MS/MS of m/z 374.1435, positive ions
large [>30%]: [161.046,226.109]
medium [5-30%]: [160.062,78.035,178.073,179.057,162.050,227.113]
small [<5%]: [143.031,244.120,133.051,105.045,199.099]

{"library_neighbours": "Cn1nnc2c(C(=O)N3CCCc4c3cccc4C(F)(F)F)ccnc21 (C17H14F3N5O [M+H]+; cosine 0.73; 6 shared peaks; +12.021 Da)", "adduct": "[M+H]+", "neutral_mass": "373.1350", "candidate_formulas": "C18H17F2N5O2 (+3.2 ppm), C18H25F2NOS2 (+4.5 ppm), C15H21F2N5O2S (-5.8 ppm), C13H15F4N9 (-6.5 ppm); 87 CHNOPSFCl formulas within 10 ppm", "formula": "C18H17F2N5O2", "fragments": "244.120 C12H14N5O+, 226.109 C12H12N5+, 160.062 C7H6N5+, 143.031 C7H5F2O+", "rdbe": "12", "smiles": "Cn1nnc2c(C(=O)NC3CCCC3Oc3cc(F)cc(F)c3)ccnc21", "instrument": "Bruker timsTOF Pro 2", "collision_energy": "40 eV", "ccs": "180.2"}
